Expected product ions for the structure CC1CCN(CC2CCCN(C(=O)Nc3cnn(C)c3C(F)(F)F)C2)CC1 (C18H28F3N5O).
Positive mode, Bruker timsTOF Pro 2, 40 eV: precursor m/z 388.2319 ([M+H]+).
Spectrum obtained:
mz	388.2320	348.2204	328.2119	289.1277	269.1223	251.1306	249.1149	233.0643	223.1807	204.1140	197.2018	192.0384	172.0321	124.0764	112.1128	110.0972	98.0974	96.0816
Relative intensity	404	49	21	237	155	25	57	29	999	52	466	58	35	62	864	21	518	115
ann	C18H29F3N5O+	C18H27FN5O+	-	C12H16F3N4O+	C12H15F2N4O+	C12H16FN4O+	C12H14FN4O+	C8H8F3N4O+	C13H23N2O+	C11H14N3O+	C12H25N2+	C6H5F3N3O+	C6H4F2N3O+	C7H10NO+	C7H14N+	C7H12N+	C6H12N+	C6H10N+
